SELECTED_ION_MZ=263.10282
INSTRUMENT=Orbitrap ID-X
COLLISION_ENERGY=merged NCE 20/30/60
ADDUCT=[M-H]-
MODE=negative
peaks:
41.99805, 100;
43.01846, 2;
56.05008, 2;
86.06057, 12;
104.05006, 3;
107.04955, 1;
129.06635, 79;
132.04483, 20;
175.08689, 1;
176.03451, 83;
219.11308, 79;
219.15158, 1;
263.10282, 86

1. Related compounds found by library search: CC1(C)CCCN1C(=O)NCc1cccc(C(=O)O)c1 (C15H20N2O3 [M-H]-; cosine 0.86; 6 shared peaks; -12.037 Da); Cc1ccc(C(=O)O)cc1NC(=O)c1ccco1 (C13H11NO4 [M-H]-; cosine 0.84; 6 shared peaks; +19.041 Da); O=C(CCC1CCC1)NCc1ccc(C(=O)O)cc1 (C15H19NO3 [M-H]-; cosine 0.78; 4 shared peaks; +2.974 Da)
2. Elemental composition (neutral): C13H16N2O4
3. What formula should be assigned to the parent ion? C13H15N2O4-
4. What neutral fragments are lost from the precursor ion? CO2 (carbon dioxide) to 219.11308; C4H9NO (morpholine) to 176.03451
5. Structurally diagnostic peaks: 41.99805 = cyanate
6. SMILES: O=C(O)c1cccc(CNC(=O)N2CCOCC2)c1
